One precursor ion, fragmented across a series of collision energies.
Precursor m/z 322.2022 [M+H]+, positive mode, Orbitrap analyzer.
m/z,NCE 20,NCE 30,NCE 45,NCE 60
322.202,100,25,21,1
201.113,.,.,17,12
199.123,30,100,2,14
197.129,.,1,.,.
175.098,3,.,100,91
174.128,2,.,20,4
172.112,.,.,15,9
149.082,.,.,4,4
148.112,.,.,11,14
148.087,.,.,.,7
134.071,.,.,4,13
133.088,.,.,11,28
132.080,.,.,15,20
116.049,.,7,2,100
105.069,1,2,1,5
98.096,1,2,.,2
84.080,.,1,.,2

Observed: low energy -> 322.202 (C19H24N5+) base peak; high energy -> 116.049 (C8H6N+) base peak.
Major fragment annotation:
201.113 C11H13N4+; 175.098 C9H11N4+; 174.128 C12H16N+; 172.112 C12H14N+; 148.112 C10H14N+; 134.071 C7H8N3+; 133.088 C9H11N+; 132.080 C9H10N+
Best-fit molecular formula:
C19H23N5
Annotation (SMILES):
n1cccc2nc(N3CCN(c4cccc(C)c4C)CC3)n(C)c12
